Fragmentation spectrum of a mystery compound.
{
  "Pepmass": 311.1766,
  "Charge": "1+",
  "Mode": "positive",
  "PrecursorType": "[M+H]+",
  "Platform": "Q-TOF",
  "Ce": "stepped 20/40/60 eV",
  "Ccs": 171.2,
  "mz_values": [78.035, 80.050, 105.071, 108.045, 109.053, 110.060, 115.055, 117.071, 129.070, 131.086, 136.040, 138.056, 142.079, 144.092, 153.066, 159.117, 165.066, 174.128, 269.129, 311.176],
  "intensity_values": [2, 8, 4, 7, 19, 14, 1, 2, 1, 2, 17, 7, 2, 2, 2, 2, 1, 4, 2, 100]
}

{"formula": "C19H22N2O2", "smiles": "Cc1ccccc1C1CC(C)N(C(=O)c2ccn(C)c(=O)c2)C1", "name": "1-methyl-4-[2-methyl-4-(2-methylphenyl)pyrrolidine-1-carbonyl]-1,2-dihydropyridin-2-one"}
